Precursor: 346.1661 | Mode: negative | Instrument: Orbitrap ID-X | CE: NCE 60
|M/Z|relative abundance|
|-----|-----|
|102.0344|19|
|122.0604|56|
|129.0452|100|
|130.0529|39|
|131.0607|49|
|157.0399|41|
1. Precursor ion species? [M-H]-
2. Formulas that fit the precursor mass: C14H26ClN5O3 (+2.8 ppm), C16H26FNO6 (-3.0 ppm), C20H21N5O (-3.6 ppm), C14H25F4NO4 (+4.0 ppm), C12H22FN7O4 (+4.7 ppm); 21 CHNOPSFCl formulas within 5 ppm
3. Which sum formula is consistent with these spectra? C20H21N5O
4. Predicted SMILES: CC1(c2ccccc2)CC(NC(=O)Cc2ccc(-n3cnnn3)cc2)C1
